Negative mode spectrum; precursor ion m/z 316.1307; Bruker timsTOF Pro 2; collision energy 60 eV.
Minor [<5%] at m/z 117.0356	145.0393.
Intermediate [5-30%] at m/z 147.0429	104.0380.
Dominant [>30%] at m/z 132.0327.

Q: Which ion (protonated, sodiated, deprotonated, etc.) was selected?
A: [M-H]-
Q: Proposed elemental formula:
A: C16H19N3O4
Q: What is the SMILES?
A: Cn1cc(C(=O)NC2CCC(C(=O)O)CC2)c(-c2ccco2)n1
